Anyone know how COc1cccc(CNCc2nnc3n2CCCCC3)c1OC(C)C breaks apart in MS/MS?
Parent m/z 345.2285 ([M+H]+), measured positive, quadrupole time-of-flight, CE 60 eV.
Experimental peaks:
77.0386:0.29, 79.0542:0.24, 81.0698:0.16, 82.0402:0.07, 83.0479:0.12, 91.0542:0.29, 94.0414:0.39, 96.0558:0.55, 107.0492:0.16, 109.0651:0.37, 122.0366:0.55, 124.0525:0.06, 137.0602:1.00, 138.1033:0.97, 150.1031:0.15, 151.0634:0.06
